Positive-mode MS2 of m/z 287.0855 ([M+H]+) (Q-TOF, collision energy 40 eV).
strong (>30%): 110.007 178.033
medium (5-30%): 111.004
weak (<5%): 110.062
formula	C15H14N2O2S
smiles	Cc1ccn(Cc2nc(-c3cccs3)oc2C)c(=O)c1
